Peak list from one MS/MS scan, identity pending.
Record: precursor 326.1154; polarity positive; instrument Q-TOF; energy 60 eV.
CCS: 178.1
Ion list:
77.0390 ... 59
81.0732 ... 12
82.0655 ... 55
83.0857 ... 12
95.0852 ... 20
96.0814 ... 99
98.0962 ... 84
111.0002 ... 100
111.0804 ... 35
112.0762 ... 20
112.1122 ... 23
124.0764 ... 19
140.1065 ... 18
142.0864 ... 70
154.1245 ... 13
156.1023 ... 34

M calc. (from [M+H]+): 326.1154 - 1.0073 = 325.1081 Da
56 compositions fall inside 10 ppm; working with C16H20ClNO4 (+0.1 ppm; RDBE 7).
Top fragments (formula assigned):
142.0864 C7H12NO2+, loss of C9H9ClO2
111.0804 C7H11O+, loss of C9H10ClNO3
111.0002 C6H4Cl+, loss of C10H17NO4
98.0962 C6H12N+, loss of C10H9ClO4
96.0814 C6H10N+, loss of C10H11ClO4
82.0655 C5H8N+, loss of C11H13ClO4
77.0390 C6H5+, loss of C10H16ClNO4; phenyl
Structural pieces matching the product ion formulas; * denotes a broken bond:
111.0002 *c1ccc(Cl)cc1
98.0962 *C1CCCN(*)CC1
96.0814 *C1CCCN(*)CC1
77.0390 *c1ccc(*)cc1
The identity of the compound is O=C(O)CC1CCCN(C(=O)COc2ccc(Cl)cc2)CC1, formula C16H20ClNO4.
